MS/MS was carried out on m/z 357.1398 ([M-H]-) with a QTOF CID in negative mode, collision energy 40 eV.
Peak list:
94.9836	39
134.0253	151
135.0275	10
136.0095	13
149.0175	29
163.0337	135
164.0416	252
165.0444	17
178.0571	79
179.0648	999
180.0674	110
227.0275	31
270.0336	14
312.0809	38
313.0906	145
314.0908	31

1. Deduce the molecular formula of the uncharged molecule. C18H22N4O2S
2. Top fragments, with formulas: 313.0906 C16H15N3O2S-; 179.0648 C9H11N2S-; 164.0416 C8H8N2S-; 163.0337 C8H7N2S-; 134.0253 C7H4NO2-
3. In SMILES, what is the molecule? CC(C)c1nn(C)c2sc(C(=O)Nc3ccc(OCCN)cc3)cc12
